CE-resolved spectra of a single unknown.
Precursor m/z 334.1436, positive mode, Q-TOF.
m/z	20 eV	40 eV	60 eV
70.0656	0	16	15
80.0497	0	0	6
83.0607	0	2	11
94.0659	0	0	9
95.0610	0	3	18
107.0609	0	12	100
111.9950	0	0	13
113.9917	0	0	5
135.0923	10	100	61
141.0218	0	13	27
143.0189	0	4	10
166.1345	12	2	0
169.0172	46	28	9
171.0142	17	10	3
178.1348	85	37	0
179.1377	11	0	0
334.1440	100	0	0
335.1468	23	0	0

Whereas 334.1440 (C16H21ClN5O+) is the most intense fragment under gentle conditions, 107.0609 (C6H7N2+) prevails under harsh ones.
ADDUCT	[M+H]+
FRAGMENTS	169.0172 C7H6ClN2O+, 166.1345 C9H16N3+, 141.0218 C6H6ClN2+, 135.0923 C8H11N2+, 111.9950 C5H3ClN+, 107.0609 C6H7N2+, 95.0610 C5H7N2+, 83.0607 C4H7N2+
FORMULA	C16H20ClN5O
SMILES	n1cc(C2CCN(CC(=O)Nc3ccc(Cl)cn3)CC2)cn1C
